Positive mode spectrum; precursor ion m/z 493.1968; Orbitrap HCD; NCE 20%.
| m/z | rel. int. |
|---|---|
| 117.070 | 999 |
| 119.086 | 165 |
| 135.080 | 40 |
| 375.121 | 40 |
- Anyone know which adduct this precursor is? [M+H]+
- Formula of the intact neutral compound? C27H28N2O7
- Which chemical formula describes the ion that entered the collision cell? C27H29N2O7+
- Fragment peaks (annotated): 135.080 C9H11O+; 119.086 C9H11+; 117.070 C9H9+
- Chemical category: Hydropyridines
- Top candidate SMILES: COCCOC(=O)C1=C(C)NC(C)=C(C(=O)OCC=Cc2ccccc2)C1c1cccc([N+](=O)[O-])c1
- Can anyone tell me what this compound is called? cilnidipine
